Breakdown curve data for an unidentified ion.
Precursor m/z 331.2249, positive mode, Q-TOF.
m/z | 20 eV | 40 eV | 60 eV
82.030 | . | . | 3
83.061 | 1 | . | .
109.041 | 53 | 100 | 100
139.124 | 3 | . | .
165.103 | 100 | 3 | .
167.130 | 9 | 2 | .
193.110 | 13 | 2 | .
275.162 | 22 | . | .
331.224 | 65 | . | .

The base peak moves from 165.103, C9H13N2O+, at the lowest energy to 109.041, C5H5N2O+, at the highest.
{"adduct": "[M+H]+", "fragments": "275.162 C13H19N6O+, 193.110 C9H13N4O+, 165.103 C9H13N2O+, 109.041 C5H5N2O+", "formula": "C17H26N6O", "smiles": "CC(C)(C)n1ncc(C(=O)N2CCCCC2c2n[nH]c(C)n2)c1C"}
